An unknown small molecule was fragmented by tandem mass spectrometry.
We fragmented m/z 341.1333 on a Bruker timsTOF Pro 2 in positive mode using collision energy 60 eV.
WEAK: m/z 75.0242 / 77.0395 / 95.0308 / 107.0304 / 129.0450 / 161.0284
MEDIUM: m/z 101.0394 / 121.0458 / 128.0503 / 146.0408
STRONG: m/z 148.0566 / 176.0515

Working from [M+H]+: M = 341.1333 - 1.0073 = 340.1260 Da.
Searched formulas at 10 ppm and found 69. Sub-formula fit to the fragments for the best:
C14H15F3N6O +0.2 ppm, 100%
C16H21FN2O3S +1.0 ppm, 100%
C16H19ClF2N4 -1.8 ppm, 100%
C17H14F2N6 +3.6 ppm, 99%
C11H16N8O5 +4.9 ppm, 100%
Fragment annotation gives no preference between C16H21FN2O3S and C11H16N8O5; C16H21FN2O3S is the formula (+1.0 ppm, RDBE 7).
How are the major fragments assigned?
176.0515 C10H7FNO+, loss of C6H15NO2S
148.0566 C9H7FN+, loss of C7H15NO3S
146.0408 C9H5FN+, loss of C7H17NO3S
Answer: C16H21FN2O3S, CCS(=O)(=O)CC(C)N(C)C(=O)c1cn(C)c2ccc(F)cc12
